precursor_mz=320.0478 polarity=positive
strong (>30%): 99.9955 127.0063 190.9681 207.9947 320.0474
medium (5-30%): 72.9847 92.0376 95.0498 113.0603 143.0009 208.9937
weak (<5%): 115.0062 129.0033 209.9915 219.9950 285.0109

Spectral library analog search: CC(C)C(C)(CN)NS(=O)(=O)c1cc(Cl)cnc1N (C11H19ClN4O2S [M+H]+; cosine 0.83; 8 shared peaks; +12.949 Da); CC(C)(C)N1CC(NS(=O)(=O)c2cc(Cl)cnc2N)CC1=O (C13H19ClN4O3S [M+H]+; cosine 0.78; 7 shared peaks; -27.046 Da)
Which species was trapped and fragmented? [M+H]+
Elemental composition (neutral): C11H14ClN3O4S
Can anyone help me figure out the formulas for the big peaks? 208.9937 C9H6ClN2S+; 207.9947 C5H7ClN3O2S+; 190.9681 C5H4ClN2O2S+; 113.0603 C6H9O2+; 95.0498 C6H7O+; 92.0376 C5H4N2+
Substructure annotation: carboxylic acid; sulfonamide; pyridine; aryl chloride
Structure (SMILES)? S(=O)(=O)(NC(C)(C(=O)O)C1CC1)c1cc(Cl)cnc1N
Exam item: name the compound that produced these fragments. 2-(2-amino-5-chloropyridine-3-sulfonamido)-2-cyclopropylpropanoic acid
Which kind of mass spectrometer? Bruker timsTOF Pro 2
Energy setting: stepped 20/40/60 eV
